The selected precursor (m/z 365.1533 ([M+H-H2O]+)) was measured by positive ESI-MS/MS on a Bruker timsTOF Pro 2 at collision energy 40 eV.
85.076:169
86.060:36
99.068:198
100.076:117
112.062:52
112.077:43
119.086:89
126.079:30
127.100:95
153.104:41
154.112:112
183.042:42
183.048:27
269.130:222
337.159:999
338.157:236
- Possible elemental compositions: C18H26N2O5S (+0.9 ppm), C16H28FO7P (+2.4 ppm), C19H22N6OS (-2.6 ppm), C17H27N4O2PS (-6.9 ppm), C15H28Cl2N4O3 (+7.2 ppm); 105 CHNOPSFCl formulas within 10 ppm
- Which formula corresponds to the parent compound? C18H26N2O5S
- Give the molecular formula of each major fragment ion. 337.159 C17H25N2O3S+, 99.068 C5H9NO+, 85.076 C4H9N2+
- How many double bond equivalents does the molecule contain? 7
- Canonical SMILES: CC(C)c1ccc(S(=O)(=O)N2CCN(C(=O)CCCC(=O)O)CC2)cc1
- Identified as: 5-oxo-5-{4-[4-(propan-2-yl)benzenesulfonyl]piperazin-1-yl}pentanoic acid
